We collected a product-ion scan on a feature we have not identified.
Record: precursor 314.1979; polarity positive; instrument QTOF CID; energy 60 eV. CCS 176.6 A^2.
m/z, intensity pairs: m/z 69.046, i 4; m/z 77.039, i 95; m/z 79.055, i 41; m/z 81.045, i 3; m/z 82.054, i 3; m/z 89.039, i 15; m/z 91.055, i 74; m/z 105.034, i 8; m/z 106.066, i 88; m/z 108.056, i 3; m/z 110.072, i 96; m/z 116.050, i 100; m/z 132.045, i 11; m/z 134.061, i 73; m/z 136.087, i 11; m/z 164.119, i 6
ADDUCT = [M+H]+
FORMULA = C17H23N5O
SMILES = CNc1ccccc1C(=O)NC1CCN(c2nccn2C)CC1
